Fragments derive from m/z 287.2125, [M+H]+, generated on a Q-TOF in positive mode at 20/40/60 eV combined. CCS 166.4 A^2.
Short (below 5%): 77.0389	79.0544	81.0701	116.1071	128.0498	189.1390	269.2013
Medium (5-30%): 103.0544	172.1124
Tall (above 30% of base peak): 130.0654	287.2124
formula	C18H26N2O
smiles	CC(CCc1c[nH]c2ccccc12)NC1CCCC(O)C1
